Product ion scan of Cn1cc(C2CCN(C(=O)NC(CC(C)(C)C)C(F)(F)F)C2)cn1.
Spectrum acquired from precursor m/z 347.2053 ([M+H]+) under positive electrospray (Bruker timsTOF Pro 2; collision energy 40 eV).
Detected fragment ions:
205.115 4
178.098 8
152.119 36
135.092 48
133.076 4
123.092 100
109.076 3
108.081 3
95.061 10
94.065 5
Ion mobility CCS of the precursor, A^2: 183.5
